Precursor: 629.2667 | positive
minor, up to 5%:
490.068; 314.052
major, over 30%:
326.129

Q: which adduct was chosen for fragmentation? [2M+Na]+
Which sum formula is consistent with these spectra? C16H18FN3O2
Instrument: Bruker timsTOF Pro 2
Energy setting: 40 eV
Collision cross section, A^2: 235.9
